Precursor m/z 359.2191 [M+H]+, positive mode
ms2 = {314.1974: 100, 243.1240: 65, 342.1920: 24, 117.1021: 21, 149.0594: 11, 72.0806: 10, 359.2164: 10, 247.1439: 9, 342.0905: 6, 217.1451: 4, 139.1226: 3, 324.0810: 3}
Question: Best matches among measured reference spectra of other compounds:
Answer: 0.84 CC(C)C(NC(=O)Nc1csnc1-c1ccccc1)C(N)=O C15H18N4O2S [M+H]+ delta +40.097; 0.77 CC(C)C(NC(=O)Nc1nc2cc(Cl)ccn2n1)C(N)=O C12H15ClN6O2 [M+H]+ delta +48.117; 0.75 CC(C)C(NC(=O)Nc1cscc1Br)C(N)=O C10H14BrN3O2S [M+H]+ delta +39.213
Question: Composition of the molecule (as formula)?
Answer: C18H26N6O2
Question: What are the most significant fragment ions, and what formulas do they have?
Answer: 342.1920 C18H24N5O2+; 314.1974 C17H24N5O+; 243.1240 C13H15N4O+; 117.1021 C5H13N2O+; 72.0806 C4H10N+
Question: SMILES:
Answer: CCCc1c(NC(=O)NC(CCC)C(N)=O)cnn1-c1cc(C)ccn1
Question: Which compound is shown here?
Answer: (2S)-2-({[1-(4-methylpyridin-2-yl)-5-propyl-1H-pyrazol-4-yl]carbamoyl}amino)pentanamide
Question: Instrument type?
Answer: Orbitrap ID-X
Question: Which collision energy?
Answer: NCE 15%
